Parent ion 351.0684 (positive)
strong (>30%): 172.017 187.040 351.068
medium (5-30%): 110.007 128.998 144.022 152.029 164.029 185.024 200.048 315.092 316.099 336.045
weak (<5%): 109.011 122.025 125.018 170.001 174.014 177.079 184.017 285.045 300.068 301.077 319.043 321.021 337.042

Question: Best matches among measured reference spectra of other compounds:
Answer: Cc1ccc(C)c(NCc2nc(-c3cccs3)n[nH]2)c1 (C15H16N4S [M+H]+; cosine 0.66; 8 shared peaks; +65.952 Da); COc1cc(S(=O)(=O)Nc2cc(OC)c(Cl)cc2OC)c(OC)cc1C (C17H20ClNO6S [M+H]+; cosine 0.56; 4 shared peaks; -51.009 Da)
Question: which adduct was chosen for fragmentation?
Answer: [M+H]+
Question: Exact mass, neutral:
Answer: 350.0604
Question: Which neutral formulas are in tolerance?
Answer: C15H15ClN4O2S (+2.0 ppm), C13H8F6N4O (+2.6 ppm), C14H16F2O6S (-7.0 ppm), C16H10N6O2S (+7.2 ppm); 132 CHNOPSFCl formulas within 10 ppm
Question: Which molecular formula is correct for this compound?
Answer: C15H15ClN4O2S
Question: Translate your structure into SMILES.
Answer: COc1cc(NCc2nc(-c3cccs3)n[nH]2)c(OC)cc1Cl
Question: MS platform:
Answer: Bruker timsTOF Pro 2
Question: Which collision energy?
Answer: stepped 20/40/60 eV
Question: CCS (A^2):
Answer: 182.7
